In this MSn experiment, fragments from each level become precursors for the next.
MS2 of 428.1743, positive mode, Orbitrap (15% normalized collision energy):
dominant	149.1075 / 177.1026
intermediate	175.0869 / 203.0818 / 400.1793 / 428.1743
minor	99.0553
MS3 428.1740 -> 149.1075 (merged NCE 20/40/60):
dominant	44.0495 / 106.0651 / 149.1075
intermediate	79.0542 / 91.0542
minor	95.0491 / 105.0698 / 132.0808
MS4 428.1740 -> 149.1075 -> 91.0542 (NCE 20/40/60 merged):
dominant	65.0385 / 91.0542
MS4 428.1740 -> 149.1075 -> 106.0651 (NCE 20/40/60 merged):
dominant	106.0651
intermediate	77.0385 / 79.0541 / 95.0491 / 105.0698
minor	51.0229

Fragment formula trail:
C23H27ClN3O3+ -(C14H14ClNO3)-> C9H13N2+ -(C2H6N2)-> C7H7+
C23H27ClN3O3+ -(C14H14ClNO3)-> C9H13N2+ -(C2H5N)-> C7H8N+
Adduct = [M+H]+
Formula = C23H26ClN3O3
Smiles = O=C1NCCN(C(=O)NCC2(c3cccc(Cl)c3)CCOCC2)C1c1ccccc1
